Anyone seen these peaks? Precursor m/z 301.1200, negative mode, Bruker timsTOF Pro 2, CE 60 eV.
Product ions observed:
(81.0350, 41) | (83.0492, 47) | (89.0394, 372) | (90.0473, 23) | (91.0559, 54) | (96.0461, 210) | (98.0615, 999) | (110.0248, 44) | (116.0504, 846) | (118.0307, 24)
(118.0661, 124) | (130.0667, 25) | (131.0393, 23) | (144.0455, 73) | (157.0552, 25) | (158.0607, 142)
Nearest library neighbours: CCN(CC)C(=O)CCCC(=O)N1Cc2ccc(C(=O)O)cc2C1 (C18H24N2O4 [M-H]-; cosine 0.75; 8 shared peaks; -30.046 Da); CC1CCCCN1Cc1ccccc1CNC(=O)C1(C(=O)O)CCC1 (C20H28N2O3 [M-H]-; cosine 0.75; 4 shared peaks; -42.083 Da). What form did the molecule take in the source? [M-H]-. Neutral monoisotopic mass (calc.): 302.1267. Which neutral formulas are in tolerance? C16H18N2O4 (+2.1 ppm), C14H23O5P (-3.4 ppm), C15H23ClO4 (-4.0 ppm), C13H22N2O4S (-9.1 ppm), C10H23ClN2O6 (+9.3 ppm); 41 CHNOPSFCl formulas within 10 ppm. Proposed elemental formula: C16H18N2O4. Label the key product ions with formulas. 116.0504 C8H6N-; 98.0615 C5H8NO-; 89.0394 C7H5-. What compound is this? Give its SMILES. O=C(O)c1ccc2c(c1)CN(C(=O)CN1CCCCC1=O)C2.
